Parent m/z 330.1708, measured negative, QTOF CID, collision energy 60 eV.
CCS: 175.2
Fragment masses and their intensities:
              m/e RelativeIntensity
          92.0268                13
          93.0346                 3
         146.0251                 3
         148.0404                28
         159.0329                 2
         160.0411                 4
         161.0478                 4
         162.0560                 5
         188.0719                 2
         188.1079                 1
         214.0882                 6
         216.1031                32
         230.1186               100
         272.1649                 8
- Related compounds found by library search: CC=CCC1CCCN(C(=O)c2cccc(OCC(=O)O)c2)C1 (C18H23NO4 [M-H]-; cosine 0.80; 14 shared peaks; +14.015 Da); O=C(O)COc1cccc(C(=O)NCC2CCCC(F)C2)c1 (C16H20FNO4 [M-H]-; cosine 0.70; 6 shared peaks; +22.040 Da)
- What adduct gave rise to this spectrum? [M-H]-
- What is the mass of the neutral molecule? 331.1784
- Top-ranked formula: C19H25NO4
- Annotate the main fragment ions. 230.1186 C14H16NO2-, 216.1031 C13H14NO2-, 148.0404 C8H6NO2-
- Resolved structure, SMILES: C=CCC1N(C(=O)c2cccc(OCC(=O)O)c2)CCCC1(C)C
